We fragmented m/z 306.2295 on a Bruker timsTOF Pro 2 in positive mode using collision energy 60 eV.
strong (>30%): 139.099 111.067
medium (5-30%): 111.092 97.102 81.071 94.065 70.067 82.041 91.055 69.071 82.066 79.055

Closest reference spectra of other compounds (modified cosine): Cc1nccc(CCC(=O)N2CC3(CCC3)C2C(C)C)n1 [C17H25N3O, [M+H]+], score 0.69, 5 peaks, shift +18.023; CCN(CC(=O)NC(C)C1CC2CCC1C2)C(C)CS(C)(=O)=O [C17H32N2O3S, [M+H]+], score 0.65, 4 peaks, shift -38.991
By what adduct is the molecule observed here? [M+H]+
Formula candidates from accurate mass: C13H28FN5O2 (-1.6 ppm), C16H27N5O (+2.2 ppm), C16H35NS2 (+3.7 ppm), C15H32ClN3O (-3.8 ppm), C15H31NO5 (+6.6 ppm); 7 CHNOPSFCl formulas within 10 ppm
Provide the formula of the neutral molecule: C16H27N5O
Formula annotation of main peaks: 139.099 C6H11N4+, 111.092 C6H11N2+, 111.067 C4H7N4+, 97.102 C7H13+, 81.071 C6H9+
Give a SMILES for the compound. NCC(C(=O)N1CCCn2nncc2C1)C1CCCCCC1
